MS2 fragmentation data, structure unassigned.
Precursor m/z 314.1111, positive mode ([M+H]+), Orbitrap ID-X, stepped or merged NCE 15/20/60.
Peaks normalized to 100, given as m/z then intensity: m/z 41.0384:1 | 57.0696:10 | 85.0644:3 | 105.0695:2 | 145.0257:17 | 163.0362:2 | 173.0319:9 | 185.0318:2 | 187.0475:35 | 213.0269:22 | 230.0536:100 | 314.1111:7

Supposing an [M+H]+ ion, M works out to 314.1111 - 1.0073 = 313.1038 Da.
Mass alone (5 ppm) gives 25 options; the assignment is C14H14F3N3O2, error 0.0 ppm, RDBE 8.
What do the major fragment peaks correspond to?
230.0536 C9H7F3N3O+, loss of C5H8O
213.0269 C9H4F3N2O+, loss of C5H11NO
187.0475 C8H6F3N2+, loss of C6H9NO2
145.0257 C7H4F3+, loss of C7H11N3O2
57.0696 C4H9+, loss of C10H6F3N3O2; butyl cation
Annotation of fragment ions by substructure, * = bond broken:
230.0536 *Nc1nnc(-c2ccc(C(F)(F)F)cc2)o1
213.0269 *c1nnc(-c2ccc(C(F)(F)F)cc2)o1
145.0257 *c1ccc(C(F)(F)F)cc1
57.0696 *CCCC
Final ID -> CCCCC(=O)Nc1nnc(-c2ccc(C(F)(F)F)cc2)o1 | C14H14F3N3O2
